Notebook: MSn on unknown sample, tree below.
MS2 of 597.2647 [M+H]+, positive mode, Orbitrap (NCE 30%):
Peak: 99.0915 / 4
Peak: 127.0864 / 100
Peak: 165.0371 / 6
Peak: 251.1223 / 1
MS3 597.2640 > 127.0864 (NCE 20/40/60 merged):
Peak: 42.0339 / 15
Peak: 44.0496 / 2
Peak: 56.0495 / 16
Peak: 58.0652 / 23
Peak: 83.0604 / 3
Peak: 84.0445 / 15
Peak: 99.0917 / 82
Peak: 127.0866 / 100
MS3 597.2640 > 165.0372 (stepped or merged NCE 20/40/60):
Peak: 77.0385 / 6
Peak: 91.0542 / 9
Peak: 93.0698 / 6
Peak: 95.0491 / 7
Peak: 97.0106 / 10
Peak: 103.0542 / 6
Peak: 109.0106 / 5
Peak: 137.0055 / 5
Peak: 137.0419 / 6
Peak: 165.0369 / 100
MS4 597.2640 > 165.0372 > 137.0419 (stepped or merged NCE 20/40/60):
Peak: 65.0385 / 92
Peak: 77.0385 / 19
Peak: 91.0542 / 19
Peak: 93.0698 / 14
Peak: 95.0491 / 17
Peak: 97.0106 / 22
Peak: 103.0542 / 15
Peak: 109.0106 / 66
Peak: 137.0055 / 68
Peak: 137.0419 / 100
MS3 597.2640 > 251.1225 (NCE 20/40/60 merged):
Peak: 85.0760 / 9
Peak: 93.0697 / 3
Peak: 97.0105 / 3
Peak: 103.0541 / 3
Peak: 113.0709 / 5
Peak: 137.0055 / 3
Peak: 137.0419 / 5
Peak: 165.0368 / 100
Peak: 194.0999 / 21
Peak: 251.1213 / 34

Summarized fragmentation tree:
C33H37N6O3S+ -(C27H26N4O2S)-> C6H11N2O+
C33H37N6O3S+ -(C24H28N6O2)-> C9H9OS+ -(CO)-> C8H9S+
1. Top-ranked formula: C33H36N6O3S
2. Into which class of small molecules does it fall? Benzenoids > Benzene and substituted derivatives > Anilides
3. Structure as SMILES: c1c(-c2cccc(NC(=O)c3cc4c(s3)CCCC4)c2C)nc(Nc2ccc(C3C(=O)N(C)CCN3C)cc2)c(=O)n1C
